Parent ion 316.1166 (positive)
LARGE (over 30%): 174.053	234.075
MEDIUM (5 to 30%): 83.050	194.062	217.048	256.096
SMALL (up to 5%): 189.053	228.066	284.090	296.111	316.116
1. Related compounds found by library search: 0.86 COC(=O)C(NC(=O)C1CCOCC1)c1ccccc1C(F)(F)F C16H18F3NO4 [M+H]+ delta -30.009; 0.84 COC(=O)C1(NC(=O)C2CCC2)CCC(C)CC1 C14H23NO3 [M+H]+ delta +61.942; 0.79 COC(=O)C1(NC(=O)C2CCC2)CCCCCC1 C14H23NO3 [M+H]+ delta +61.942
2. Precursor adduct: [M+H]+
3. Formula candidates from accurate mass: C15H16F3NO3 (+3.5 ppm), C9H17F3N5O2P (+6.8 ppm), C10H14F5N5O (-8.0 ppm), C10H15ClFN9 (-9.4 ppm); 47 CHNOPSFCl formulas within 10 ppm
4. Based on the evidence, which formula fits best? C15H16F3NO3
5. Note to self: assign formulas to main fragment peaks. 256.096 C15H14NO3+; 234.075 C10H11F3NO2+; 174.053 C8H7F3N+
6. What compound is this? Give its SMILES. COC(=O)C(NC(=O)C1CCC1)c1ccccc1C(F)(F)F
7. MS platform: Bruker timsTOF Pro 2
8. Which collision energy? 20 eV
9. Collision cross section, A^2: 162.6
